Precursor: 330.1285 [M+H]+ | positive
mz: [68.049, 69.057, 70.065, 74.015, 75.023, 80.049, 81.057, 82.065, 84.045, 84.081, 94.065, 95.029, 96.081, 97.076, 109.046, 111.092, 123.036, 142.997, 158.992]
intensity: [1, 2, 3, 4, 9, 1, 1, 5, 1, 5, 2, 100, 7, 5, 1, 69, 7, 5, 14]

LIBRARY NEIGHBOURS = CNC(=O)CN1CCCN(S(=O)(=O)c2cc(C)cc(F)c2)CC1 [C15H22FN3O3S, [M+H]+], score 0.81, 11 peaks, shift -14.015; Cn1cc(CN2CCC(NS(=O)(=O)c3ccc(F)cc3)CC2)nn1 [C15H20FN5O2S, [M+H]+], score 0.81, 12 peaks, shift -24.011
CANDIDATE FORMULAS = C14H20FN3O3S (+0.9 ppm), C11H25Cl2N5S (+1.4 ppm), C14H23ClF3NS (+6.2 ppm); 51 CHNOPSFCl formulas within 10 ppm
FORMULA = C14H20FN3O3S
PRECURSOR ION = C14H21FN3O3S+
RDBE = 6
GROUPS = amide, tertiary amine, sulfonamide, benzene ring, piperidine, aryl fluoride
SMILES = NC(=O)CCN1CCC(NS(=O)(=O)c2ccc(F)cc2)CC1
INSTRUMENT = Bruker timsTOF Pro 2
COLLISION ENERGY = 60 eV
CCS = 178.8
